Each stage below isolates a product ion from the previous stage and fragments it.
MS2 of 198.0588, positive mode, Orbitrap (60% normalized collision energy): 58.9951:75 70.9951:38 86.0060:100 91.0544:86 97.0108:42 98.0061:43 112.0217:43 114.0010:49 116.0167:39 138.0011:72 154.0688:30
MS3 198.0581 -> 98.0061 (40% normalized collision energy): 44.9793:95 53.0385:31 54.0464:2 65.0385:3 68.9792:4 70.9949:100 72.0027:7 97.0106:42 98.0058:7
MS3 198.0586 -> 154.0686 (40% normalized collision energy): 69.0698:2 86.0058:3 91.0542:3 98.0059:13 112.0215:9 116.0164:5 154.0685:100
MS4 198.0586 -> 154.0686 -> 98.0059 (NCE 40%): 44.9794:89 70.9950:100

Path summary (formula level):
C9H12NO2S+ -(C5H8O2)-> C4H4NS+
C9H12NO2S+ -(CO2)-> C8H12NS+ -(C4H8)-> C4H4NS+
- Ionized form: [M+H]+
- Which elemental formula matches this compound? C9H11NO2S
- Predicted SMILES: O=C(O)c1scnc1C1CCCC1
